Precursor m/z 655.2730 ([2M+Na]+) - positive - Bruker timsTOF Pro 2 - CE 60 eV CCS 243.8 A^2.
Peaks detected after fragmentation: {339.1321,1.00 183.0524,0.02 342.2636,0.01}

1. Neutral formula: C17H20N2O4
2. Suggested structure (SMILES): CC(OCC1CCCO1)C(=O)Nc1ccccc1-c1ncco1
